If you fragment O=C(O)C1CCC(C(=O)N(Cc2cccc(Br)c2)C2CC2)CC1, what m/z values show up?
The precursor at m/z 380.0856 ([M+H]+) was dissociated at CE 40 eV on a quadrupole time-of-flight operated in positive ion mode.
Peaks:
79.055/6%,
81.070/45%,
90.047/2%,
109.065/6%,
168.965/100%,
226.023/10%
